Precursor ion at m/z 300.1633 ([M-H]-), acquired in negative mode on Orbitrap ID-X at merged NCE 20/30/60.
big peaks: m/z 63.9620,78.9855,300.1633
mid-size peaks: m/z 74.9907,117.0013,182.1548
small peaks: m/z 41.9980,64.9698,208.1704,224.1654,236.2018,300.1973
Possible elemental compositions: C16H20FN5 (+1.0 ppm), C15H27NO3S (-2.0 ppm), C13H21F2N5O (-2.8 ppm), C8H24FN7O2S (+3.2 ppm); 5 CHNOPSFCl formulas within 5 ppm. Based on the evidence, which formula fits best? C15H27NO3S. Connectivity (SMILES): CCCCC1CCC(C(=O)NC2CCS(=O)(=O)C2)CC1.
